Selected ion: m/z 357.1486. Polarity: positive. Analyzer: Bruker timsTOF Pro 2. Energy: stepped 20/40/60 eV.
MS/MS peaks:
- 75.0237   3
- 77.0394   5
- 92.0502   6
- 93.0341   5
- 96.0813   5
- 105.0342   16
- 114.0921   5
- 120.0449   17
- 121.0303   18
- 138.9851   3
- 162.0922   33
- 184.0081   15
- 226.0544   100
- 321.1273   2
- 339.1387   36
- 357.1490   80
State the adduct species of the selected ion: [M+H]+. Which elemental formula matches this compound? C16H24N2O5S. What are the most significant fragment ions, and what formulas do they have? 339.1387 C16H23N2O4S+; 226.0544 C10H12NO3S+; 162.0922 C10H12NO+. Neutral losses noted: H2O (water) to 339.1387. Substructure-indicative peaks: 105.0342 = benzoyl; 77.0394 = phenyl. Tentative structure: C1(CO)CCN(C(=O)c2ccc(S(=O)(=O)NC(C)C)cc2)CC1O.
